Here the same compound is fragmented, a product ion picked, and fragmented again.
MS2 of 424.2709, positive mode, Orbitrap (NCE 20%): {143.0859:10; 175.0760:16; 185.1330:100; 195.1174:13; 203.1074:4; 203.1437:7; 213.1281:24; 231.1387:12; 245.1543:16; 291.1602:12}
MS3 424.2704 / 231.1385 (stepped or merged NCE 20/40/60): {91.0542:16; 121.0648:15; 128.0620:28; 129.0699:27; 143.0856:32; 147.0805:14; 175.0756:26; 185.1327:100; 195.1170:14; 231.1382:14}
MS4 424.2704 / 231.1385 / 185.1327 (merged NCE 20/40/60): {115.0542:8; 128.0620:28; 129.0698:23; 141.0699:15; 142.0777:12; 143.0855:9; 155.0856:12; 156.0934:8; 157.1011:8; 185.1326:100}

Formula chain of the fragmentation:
C23H38NO6+, minus C8H19NO4 gives C15H19O2+, minus CH2O2 gives C14H17+
Adduct: [M+NH4]+
Formula: C23H34O6
Smiles: C=C1C(=O)OC2CC(C)=C(C(C)CCCOC(C)=O)C(OC(=O)CC(C)CC)C12
